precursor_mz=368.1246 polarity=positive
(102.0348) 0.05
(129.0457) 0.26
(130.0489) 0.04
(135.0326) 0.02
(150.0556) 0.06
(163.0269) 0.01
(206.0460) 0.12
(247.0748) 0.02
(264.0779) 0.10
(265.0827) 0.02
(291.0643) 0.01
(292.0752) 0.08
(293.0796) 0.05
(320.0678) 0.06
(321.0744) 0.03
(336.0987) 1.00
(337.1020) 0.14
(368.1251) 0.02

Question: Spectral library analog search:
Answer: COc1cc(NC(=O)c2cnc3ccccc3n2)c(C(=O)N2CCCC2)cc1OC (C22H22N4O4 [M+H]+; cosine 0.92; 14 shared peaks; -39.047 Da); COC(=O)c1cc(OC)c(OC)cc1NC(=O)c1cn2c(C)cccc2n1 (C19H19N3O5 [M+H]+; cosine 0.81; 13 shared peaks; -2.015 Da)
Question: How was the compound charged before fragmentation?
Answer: [M+H]+
Question: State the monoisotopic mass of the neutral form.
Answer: 367.1168
Question: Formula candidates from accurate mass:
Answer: C19H17N3O5 (+1.4 ppm), C20H13N7O (-2.3 ppm), C14H18ClN7O3 (+3.7 ppm); 107 CHNOPSFCl formulas within 10 ppm
Question: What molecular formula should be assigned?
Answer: C19H17N3O5
Question: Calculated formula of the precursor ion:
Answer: C19H18N3O5+
Question: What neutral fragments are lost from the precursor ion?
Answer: CH4O (methanol) to 336.0987
Question: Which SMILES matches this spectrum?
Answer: COC(=O)c1cc(OC)c(OC)cc1NC(=O)c1cnc2ccccc2n1
Question: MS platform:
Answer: Bruker timsTOF Pro 2
Question: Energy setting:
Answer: stepped 20/40/60 eV
Question: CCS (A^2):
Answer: 189.3
